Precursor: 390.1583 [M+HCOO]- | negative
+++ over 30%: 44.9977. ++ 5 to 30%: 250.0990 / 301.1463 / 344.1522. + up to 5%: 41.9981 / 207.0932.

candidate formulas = C17H20FN5O2 (0.0 ppm), C18H24N3O2P (-1.5 ppm), C12H20F5N5O (+3.8 ppm); 25 CHNOPSFCl formulas within 5 ppm
formula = C17H20FN5O2
fragments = 344.1522 C17H19FN5O2-
smiles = Cc1[nH]ncc1CNC(=O)N1CCN(C(=O)c2cccc(F)c2)CC1
instrument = Orbitrap ID-X
collision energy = NCE 15
